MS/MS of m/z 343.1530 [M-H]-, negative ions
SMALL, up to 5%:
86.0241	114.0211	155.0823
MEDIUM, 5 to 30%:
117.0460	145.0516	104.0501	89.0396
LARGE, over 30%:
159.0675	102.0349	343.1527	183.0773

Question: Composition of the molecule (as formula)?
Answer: C16H20N6O3
Question: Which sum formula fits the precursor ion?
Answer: C16H19N6O3-
Question: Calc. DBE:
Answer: 10
Question: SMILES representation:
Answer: CC(NC(=O)Cn1nnc(-c2ccccc2)n1)C(=O)N1CCOCC1
Question: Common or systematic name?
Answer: N-[1-(morpholin-4-yl)-1-oxopropan-2-yl]-2-(5-phenyl-2H-1,2,3,4-tetrazol-2-yl)acetamide
Question: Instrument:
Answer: Bruker timsTOF Pro 2
Question: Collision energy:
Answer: 20/40/60 eV combined
Question: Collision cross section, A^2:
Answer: 183.4
